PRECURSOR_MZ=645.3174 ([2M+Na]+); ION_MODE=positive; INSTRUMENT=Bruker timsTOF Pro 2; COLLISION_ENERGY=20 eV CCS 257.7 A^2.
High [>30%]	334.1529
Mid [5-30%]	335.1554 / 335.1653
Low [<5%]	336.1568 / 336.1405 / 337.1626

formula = C18H21N3O2
precursor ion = C36H42N6NaO4+
fragments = 334.1529 C18H21N3NaO2+
